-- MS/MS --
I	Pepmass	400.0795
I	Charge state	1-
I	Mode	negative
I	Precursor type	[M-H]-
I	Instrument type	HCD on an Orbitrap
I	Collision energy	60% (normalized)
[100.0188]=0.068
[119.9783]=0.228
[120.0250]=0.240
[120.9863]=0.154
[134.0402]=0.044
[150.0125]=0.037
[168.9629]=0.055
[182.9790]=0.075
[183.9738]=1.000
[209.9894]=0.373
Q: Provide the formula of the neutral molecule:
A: C19H17ClFN5S
Q: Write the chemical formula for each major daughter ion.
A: 209.9894 C8H5ClN3S-; 183.9738 C6H3ClN3S-; 120.0250 C7H3FN-
Q: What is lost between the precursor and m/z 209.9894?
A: C11H11FN2
Q: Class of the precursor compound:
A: Piperidines / Benzylpiperidines
Q: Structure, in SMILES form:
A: C(c1ccc(F)c(C#N)c1)N1CCC(Nc2ncnc3sc(Cl)cc23)CC1
